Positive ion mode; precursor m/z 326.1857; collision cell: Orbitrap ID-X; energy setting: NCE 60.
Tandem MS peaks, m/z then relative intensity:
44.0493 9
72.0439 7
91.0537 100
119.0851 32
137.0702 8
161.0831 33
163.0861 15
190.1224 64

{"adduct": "[M+H]+", "formula": "C19H23N3O2", "smiles": "CCC(C(=O)NCCn1cnc(C2CC2)cc1=O)c1ccccc1"}
